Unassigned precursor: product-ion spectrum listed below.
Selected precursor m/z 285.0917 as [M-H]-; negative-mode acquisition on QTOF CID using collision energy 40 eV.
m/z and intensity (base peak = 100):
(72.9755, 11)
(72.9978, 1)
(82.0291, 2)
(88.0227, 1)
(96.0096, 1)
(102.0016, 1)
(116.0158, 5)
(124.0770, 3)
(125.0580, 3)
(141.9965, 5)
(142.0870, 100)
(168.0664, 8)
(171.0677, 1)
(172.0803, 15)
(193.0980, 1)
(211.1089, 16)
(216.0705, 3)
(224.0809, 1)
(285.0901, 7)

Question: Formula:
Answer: C12H18N2O4S
Question: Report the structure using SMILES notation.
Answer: O=C(CN1CSCC1=O)NC1CCC(C(=O)O)CC1
